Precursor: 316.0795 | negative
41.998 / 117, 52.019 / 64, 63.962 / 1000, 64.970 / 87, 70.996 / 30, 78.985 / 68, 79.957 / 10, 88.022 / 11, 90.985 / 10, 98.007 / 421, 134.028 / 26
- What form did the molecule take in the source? [M-H]-
- Anyone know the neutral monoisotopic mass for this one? 317.0868
- Formulas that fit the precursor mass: C12H19N3O3S2 (0.0 ppm), C14H18Cl2FN3 (+1.9 ppm), C15H15F4NS (+2.0 ppm), C9H20NO9P (-2.5 ppm); 29 CHNOPSFCl formulas within 5 ppm
- Best-fit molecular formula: C12H19N3O3S2
- Annotate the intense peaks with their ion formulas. 98.007 C4H4NS-, 63.962 O2S-, 41.998 CNO-
- Interpret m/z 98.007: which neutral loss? C8H14N2O3S
- Annotated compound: N-[1-(4-methyl-1,3-thiazol-2-yl)propyl]-1,1-dioxo-1lambda6-thiomorpholine-4-carboxamide
- Structure, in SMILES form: c1sc(C(CC)NC(=O)N2CCS(=O)(=O)CC2)nc1C
- Instrument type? Orbitrap ID-X
- Energy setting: NCE 60
